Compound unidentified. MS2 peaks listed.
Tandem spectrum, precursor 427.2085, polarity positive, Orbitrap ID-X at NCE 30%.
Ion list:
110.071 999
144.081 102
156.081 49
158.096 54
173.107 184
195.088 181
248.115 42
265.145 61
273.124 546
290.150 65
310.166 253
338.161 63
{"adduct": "[M+H]+", "neutral_mass": "426.2016", "precursor_ion": "C21H27N6O4+", "fragments": "310.166 C17H20N5O+, 273.124 C15H17N2O3+, 110.071 C5H8N3+", "diagnostic_ions": "110.071 = histidine immonium", "formula": "C21H26N6O4", "rdbe": "12", "groups": "carboxylic acid; amide; primary amine; benzene ring; indole; imidazole", "name": "His-[D-2-ME-Trp]-Ala", "smiles": "Cc1[nH]c2ccccc2c1CC(NC(=O)C(N)Cc1cnc[nH]1)C(=O)NC(C)C(=O)O"}
